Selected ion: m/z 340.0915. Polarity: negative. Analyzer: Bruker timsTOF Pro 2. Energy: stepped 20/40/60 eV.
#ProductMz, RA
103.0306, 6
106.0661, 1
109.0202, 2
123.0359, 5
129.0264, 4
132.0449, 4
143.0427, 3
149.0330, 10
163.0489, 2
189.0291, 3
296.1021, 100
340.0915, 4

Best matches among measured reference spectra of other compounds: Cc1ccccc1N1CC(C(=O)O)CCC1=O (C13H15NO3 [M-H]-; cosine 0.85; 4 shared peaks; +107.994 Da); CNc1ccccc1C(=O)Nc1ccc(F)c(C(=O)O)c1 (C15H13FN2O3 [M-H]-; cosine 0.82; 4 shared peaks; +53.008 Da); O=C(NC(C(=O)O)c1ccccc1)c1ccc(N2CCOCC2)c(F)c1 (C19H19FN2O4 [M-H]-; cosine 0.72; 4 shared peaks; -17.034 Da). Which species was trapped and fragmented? [M-H]-. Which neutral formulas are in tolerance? C15H14F3N3O3 (+0.1 ppm), C18H13F2N3O2 (+3.5 ppm), C10H20F4NO5P (-8.0 ppm); 81 CHNOPSFCl formulas within 10 ppm. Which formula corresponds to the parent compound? C15H14F3N3O3. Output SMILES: Cc1cn(CC(=O)Nc2cccc(CC(=O)O)c2)nc1C(F)(F)F. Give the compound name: 2-(3-{2-[4-methyl-3-(trifluoromethyl)-1H-pyrazol-1-yl]acetamido}phenyl)acetic acid.
